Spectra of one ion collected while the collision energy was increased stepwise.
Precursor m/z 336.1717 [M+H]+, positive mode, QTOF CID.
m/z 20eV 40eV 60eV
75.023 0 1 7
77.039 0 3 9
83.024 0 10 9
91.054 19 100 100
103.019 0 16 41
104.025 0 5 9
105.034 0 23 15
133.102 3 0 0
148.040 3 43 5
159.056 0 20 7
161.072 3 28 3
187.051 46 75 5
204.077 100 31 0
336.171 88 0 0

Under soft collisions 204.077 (C10H10N3O2+) leads; under hard collisions 91.054 (C7H7+) leads.
FRAGMENTS	204.077 C10H10N3O2+, 187.051 C10H7N2O2+, 161.072 C9H9N2O+, 159.056 C9H7N2O+, 105.034 C7H5O+, 103.019 C7H3O+, 91.054 C7H7+, 83.024 C3H3N2O+
FORMULA	C20H21N3O2
SMILES	Cc1noc(-c2ccc(C(=O)NC(C)CCc3ccccc3)cc2)n1
